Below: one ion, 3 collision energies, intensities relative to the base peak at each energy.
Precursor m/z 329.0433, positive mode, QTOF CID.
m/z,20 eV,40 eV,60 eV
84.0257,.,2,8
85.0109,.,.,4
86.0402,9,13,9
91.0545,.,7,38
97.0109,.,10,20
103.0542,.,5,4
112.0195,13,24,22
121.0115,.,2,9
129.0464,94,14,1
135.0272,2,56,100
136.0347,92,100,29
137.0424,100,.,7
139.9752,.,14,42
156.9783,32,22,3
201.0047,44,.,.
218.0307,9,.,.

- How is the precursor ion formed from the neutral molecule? [M+H]+
- Fragment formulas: 139.9752 C6H4S2+, 137.0424 C8H9S+, 129.0464 C5H6FN2O+, 112.0195 C5H3FNO+, 97.0109 C5H5S+, 86.0402 C4H5FN+
- So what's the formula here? C13H13FN2O3S2
- SMILES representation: C(=O)(NC1CC(C)S(=O)(=O)c2sccc21)c1cc(F)c[nH]1
